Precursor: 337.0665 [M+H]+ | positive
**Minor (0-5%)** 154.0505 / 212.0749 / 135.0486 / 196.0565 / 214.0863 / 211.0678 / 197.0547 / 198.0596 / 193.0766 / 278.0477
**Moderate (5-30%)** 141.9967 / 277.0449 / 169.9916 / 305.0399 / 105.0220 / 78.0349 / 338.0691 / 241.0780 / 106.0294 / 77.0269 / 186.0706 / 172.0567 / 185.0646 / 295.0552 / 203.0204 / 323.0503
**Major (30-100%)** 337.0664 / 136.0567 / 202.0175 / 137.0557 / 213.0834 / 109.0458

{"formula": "C15H13FN2O4S", "precursor_ion": "C15H14FN2O4S+", "smiles": "COC(=O)c1ccc(S(=O)(=O)N2CCc3c(F)cccc32)cn1", "instrument": "Bruker timsTOF Pro 2", "collision_energy": "stepped 20/40/60 eV"}
